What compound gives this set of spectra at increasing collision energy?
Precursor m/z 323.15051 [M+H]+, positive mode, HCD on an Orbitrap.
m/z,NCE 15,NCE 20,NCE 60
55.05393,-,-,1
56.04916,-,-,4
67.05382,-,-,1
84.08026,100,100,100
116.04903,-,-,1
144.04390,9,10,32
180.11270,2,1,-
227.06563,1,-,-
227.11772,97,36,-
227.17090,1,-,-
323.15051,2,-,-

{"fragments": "227.11772 C14H15N2O+, 144.04390 C9H6NO+, 84.08026 C5H10N+", "formula": "C18H18N4O2", "smiles": "[nH]1cc(C(=O)N2CCCC(Oc3cccnn3)C2)c2ccccc12"}
